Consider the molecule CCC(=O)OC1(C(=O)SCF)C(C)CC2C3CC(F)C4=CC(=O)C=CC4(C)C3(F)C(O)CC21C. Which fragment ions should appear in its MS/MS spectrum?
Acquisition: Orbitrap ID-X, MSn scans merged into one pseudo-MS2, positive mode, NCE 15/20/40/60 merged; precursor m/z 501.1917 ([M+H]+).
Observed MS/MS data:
293.1535 100
313.1597 81 = C20H22FO2+
121.0644 75 = C8H9O+
275.1428 65
205.0657 52 = C12H10FO2+
265.1584 39
107.0852 29 = C8H11+
260.1191 26
171.0803 26
245.0959 25
179.0864 25 = C11H12FO+
295.1494 24
